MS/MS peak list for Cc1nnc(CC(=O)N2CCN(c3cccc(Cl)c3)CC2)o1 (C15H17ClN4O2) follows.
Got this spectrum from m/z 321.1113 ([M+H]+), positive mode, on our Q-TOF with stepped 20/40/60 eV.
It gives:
321.112	10	C15H18ClN4O2+
223.063	6	C11H12ClN2O+
197.085	100	C10H14ClN2+
154.042	22	C8H9ClN+
125.035	57	C5H5N2O2+
119.073	11	C8H9N+
118.066	8	C8H8N+
83.024	6	C3H3N2O+
82.029	5	C4H4NO+
CCS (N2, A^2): 169.6
